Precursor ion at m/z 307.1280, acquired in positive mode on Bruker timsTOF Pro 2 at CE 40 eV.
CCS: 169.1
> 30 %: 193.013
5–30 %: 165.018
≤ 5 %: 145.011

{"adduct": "[M+H]+", "formula": "C16H19FN2OS", "groups": "amide, primary amine, benzene ring, piperidine, thiophene, aryl fluoride", "smiles": "Cc1c(C(=O)N2CCC(N)CC2C)sc2cccc(F)c12", "name": "1-(4-fluoro-3-methyl-1-benzothiophene-2-carbonyl)-2-methylpiperidin-4-amine"}
